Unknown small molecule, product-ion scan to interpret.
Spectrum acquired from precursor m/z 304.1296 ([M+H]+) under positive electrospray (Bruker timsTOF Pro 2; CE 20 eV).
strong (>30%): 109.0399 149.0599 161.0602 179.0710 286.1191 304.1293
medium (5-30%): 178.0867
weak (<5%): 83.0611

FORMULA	C15H17N3O4
SMILES	COc1cc(C(=O)O)ccc1CCNC(=O)c1ccnn1C
